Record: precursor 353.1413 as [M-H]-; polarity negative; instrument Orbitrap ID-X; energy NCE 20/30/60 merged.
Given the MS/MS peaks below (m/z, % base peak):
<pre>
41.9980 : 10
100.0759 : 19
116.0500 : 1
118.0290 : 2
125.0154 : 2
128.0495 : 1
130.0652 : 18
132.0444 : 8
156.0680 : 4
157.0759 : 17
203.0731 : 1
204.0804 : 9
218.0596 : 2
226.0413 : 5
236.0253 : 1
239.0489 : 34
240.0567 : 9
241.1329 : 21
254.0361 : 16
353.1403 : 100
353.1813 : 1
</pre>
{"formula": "C21H23ClN2O", "class": "Organoheterocyclic compounds > Indoles and derivatives > Indoles", "smiles": "CC(C)CC(=O)NCC(c1ccccc1Cl)c1c[nH]c2ccccc12"}
